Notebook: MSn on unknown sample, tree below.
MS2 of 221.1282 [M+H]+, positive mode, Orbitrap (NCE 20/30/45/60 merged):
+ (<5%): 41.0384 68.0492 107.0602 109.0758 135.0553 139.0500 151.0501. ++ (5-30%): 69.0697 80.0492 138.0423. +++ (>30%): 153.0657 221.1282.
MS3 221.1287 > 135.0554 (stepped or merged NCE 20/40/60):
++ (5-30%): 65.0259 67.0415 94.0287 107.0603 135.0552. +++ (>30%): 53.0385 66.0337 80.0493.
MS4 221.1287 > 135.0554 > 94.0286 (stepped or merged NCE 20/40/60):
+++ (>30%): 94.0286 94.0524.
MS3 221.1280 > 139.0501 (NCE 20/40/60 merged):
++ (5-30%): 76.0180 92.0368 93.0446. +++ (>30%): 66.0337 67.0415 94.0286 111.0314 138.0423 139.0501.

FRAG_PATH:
C12H17N2O2+ -(C5H10O)-> C7H7N2O+ -(C2H3N)-> C5H4NO+
C12H17N2O2+ -(C6H10)-> C6H7N2O2+
Write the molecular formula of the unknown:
C12H16N2O2
Structure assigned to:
2-[cyclopentyl(methyl)amino]pyridine-4-carboxylic acid
Assigned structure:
C1(N(C)c2cc(C(=O)O)ccn2)CCCC1
